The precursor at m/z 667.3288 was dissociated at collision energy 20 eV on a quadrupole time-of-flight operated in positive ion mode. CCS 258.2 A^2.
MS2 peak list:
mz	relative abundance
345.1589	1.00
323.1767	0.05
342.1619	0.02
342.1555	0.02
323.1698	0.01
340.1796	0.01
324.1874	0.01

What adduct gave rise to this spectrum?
[2M+Na]+
Neutral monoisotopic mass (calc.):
322.1693
Identify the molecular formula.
C17H23FN2O3
Annotate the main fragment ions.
345.1589 C17H23FN2NaO3+
